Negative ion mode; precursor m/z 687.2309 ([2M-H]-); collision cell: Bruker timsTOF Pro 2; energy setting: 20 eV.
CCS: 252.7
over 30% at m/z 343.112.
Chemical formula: C18H20N2O3S
Annotate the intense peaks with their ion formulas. 343.112 C18H19N2O3S-
